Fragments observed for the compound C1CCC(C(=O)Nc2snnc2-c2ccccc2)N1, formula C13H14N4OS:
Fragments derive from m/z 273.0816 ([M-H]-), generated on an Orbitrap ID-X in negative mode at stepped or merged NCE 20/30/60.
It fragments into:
+++ (>30%): 147.014; 176.028; 216.036; 273.081
++ (5-30%): 41.998; 57.975; 245.075
